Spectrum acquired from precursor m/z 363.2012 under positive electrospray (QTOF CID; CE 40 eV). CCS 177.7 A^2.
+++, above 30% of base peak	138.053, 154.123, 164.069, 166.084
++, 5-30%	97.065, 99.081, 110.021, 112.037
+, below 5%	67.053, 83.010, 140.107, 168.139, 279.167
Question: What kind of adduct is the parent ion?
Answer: [M+H]+
Question: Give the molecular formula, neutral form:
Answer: C16H25F3N4O2
Question: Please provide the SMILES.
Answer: Cc1noc(C(NC2CCN(CC(F)(F)F)CC2)C2CCOCC2)n1
